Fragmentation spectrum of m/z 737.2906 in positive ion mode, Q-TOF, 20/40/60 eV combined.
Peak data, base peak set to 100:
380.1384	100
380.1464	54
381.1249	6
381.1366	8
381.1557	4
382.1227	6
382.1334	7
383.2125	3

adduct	[2M+Na]+
neutral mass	357.1511
formula	C19H23N3O2S
rdbe	10
